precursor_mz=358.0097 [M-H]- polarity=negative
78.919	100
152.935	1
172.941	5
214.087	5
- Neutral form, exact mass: 359.0168
- Proposed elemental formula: C14H15BrFNO4
- Key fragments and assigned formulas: 214.087 C13H12NO2-, 172.941 C6H3BrF-, 78.919 Br-
- Annotated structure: O=C(O)CN(C(=O)c1ccc(Br)c(F)c1)C1CCOCC1
- Instrument: Bruker timsTOF Pro 2
- Collision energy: 60 eV
- CCS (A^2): 174.8
